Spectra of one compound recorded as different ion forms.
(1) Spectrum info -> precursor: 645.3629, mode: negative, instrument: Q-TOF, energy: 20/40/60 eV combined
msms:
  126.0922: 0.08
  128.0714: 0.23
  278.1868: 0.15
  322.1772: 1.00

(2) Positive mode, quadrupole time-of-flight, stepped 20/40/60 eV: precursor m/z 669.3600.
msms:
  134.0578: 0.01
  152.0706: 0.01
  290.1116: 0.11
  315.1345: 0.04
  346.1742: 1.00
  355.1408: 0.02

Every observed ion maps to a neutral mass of 323.1851 from 645.3629 as [2M-H]-, 323.1854 from 669.3600 as [2M+Na]+.
Formula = C16H25N3O4
Fragments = from the [2M-H]- precursor, 322.1772 C16H24N3O4-, 278.1868 C15H24N3O2-, 128.0714 C6H10NO2-, 126.0922 C7H12NO-
Smiles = CC(C)(C)c1noc(CCCC(=O)N2CCCC2CC(=O)O)n1
